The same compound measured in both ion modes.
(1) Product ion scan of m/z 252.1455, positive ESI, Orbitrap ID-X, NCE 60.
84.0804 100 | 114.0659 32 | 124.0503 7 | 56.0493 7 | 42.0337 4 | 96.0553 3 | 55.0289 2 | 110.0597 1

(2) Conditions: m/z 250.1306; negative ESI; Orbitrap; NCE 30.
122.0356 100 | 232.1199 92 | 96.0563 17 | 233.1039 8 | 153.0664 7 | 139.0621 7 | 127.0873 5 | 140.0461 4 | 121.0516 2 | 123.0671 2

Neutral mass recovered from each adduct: 251.1382 from 252.1455 as [M+H]+, 251.1379 from 250.1306 as [M-H]-.
- what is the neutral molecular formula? C11H17N5O2
- Assigned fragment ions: from the [M-H]- precursor, 233.1039 C11H13N4O2-; 232.1199 C11H14N5O-; 153.0664 C7H9N2O2-; 122.0356 C5H4N3O-; 96.0563 C4H6N3-
- What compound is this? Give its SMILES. C(=O)(Cc1n[nH]c(C)n1)N1CCCCC1C(N)=O
